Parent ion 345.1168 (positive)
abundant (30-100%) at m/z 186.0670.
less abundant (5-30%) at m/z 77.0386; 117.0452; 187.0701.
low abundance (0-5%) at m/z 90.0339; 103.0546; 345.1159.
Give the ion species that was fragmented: [M+H]+
Enter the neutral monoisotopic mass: 344.1085
Molecular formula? C17H14F2N4O2
Which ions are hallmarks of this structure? 77.0386 = phenyl
Structure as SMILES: Cc1nn(-c2ccccc2)nc1C(=O)Nc1ccc(OC(F)F)cc1
MS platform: Bruker timsTOF Pro 2
Which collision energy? 20/40/60 eV combined
Collision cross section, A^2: 183.7
